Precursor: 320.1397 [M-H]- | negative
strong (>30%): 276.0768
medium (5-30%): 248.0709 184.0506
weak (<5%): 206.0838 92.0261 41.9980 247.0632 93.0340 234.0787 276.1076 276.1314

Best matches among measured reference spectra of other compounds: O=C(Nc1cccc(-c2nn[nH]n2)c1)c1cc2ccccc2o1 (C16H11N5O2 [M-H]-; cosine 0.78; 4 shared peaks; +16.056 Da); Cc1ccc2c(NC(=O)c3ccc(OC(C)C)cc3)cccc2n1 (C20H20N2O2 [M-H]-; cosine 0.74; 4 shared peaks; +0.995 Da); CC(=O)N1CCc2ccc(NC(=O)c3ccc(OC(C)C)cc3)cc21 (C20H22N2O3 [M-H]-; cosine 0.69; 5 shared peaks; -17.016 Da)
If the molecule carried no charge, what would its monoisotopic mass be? 321.1477
Formulas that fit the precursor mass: C14H20ClN7 (+0.3 ppm), C19H19N3O2 (-2.3 ppm), C12H24F4NO2P (-3.4 ppm), C12H24FN5S2 (+3.9 ppm); 16 CHNOPSFCl formulas within 5 ppm
Which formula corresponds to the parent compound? C19H19N3O2
Which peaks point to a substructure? 41.9980 = cyanate
In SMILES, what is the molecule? CC(C)Oc1ccc(C(=O)Nc2cccc(-c3ccn[nH]3)c2)cc1
Instrument: Orbitrap ID-X
Energy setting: 60% (normalized)
